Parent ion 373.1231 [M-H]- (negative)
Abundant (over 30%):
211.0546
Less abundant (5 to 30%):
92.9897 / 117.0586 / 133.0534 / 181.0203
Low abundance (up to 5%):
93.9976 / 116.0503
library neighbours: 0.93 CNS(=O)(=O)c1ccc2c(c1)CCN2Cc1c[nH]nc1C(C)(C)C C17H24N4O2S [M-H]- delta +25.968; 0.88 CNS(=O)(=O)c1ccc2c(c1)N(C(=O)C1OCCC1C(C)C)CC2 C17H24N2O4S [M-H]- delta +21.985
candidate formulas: C19H22N2O4S (+0.9 ppm), C22H19ClN4 (+1.5 ppm), C12H25ClFN4O4P (+4.8 ppm), C11H18F4N6O4 (-5.9 ppm), C14H20ClFN6O3 (+9.2 ppm); 115 CHNOPSFCl formulas within 10 ppm
formula: C19H22N2O4S
fragments: 211.0546 C9H11N2O2S-; 181.0203 C8H7NO2S-; 117.0586 C8H7N-; 93.9976 CH4NO2S-; 92.9897 CH3NO2S-
smiles: CNS(=O)(=O)c1ccc2c(c1)CCN2C(=O)CC(O)Cc1ccccc1
name: 1-(3-hydroxy-4-phenylbutanoyl)-N-methyl-2,3-dihydro-1H-indole-5-sulfonamide
instrument: Bruker timsTOF Pro 2
collision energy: stepped 20/40/60 eV
ccs: 191.1
